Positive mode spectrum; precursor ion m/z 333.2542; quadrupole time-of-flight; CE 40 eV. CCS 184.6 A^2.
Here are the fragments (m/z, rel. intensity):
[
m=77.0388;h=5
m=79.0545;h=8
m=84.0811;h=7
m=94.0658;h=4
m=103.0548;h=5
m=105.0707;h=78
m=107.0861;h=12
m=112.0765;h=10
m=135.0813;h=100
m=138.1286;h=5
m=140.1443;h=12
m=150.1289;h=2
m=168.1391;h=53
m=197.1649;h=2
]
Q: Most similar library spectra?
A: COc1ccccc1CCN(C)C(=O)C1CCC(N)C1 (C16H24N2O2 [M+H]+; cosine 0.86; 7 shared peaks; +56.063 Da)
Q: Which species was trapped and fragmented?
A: [M+H]+
Q: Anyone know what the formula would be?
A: C20H32N2O2
Q: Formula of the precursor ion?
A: C20H33N2O2+
Q: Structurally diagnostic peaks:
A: 84.0811 = tetrahydropyridinium (piperidine type); 77.0388 = phenyl
Q: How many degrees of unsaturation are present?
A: 6
Q: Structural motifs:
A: amide, methoxy, tertiary amine, benzene ring, piperidine
Q: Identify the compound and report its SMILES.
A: COc1ccc(C)cc1CN(C)C(=O)C1CCN(CC(C)C)CC1
